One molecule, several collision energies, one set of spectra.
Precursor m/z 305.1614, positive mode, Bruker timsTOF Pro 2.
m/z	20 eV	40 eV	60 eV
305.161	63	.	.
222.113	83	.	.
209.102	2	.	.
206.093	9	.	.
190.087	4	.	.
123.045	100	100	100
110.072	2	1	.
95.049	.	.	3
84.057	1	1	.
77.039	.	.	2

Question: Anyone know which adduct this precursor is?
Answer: [M+H]+
Question: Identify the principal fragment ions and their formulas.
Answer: 222.113 C12H16NO3+; 123.045 C7H7O2+
Question: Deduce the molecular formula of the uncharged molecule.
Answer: C15H20N4O3
Question: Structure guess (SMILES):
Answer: COC1CC(c2nncn2C)N(C(=O)c2oc(C)cc2C)C1
